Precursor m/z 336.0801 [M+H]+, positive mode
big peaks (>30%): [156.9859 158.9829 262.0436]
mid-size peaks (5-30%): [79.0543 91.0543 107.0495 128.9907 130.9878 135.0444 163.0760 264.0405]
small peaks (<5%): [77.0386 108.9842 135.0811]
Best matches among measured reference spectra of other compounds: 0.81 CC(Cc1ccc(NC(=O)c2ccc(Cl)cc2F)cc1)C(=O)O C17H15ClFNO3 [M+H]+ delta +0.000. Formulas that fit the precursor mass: C10H15ClFN7OS (-0.9 ppm), C17H15ClFNO3 (+1.1 ppm), C15H14ClF4NO (+8.4 ppm); 89 CHNOPSFCl formulas within 10 ppm. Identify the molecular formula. C17H15ClFNO3. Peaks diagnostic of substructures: 91.0543 = benzyl/tropylium; 77.0386 = phenyl. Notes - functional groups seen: ester, amide, benzene ring, aryl fluoride, aryl chloride. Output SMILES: Clc1ccc(F)c(C(=O)NC(C(=O)OCC)c2ccccc2)c1. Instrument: Bruker timsTOF Pro 2. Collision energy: 20/40/60 eV combined. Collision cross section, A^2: 173.3.
